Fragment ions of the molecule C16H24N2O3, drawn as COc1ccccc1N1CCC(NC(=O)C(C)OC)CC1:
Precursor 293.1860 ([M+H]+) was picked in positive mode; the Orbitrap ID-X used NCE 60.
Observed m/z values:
55.0540, 93 (C4H7+); 56.0493, 33 (C3H6N+); 59.0488, 47 (C3H7O+); 67.0540, 15 (C5H7+); 120.0440, 27 (C7H6NO+); 121.0518, 77 (C7H7NO+); 130.0644, 21 (C9H8N+); 133.0519, 23 (C8H7NO+); 134.0596, 43 (C8H8NO+); 136.0752, 100 (C8H10NO+); 147.0677, 16 (C9H9NO+); 160.0752, 14 (C10H10NO+); 162.0909, 56 (C10H12NO+); 174.0910, 39 (C11H12NO+); 190.1219, 32 (C12H16NO+)
